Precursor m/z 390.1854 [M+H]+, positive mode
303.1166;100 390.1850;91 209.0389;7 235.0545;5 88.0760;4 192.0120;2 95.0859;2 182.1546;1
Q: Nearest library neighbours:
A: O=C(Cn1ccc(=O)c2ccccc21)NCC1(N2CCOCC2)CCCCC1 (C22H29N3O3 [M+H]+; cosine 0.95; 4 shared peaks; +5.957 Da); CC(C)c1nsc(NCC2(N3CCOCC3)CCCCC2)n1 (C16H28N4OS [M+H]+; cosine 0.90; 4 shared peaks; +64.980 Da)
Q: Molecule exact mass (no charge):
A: 389.1773
Q: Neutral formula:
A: C20H27N3O3S
Q: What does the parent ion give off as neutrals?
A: C4H9NO (morpholine) to 303.1166
Q: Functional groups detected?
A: tertiary amine; sulfonamide; benzene ring; pyridine; morpholine
Q: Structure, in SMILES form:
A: CC(NS(=O)(=O)c1cccc2cnccc12)C1(N2CCOCC2)CCCC1
Q: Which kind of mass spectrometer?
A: Bruker timsTOF Pro 2
Q: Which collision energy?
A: 20 eV
Q: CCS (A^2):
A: 188.4
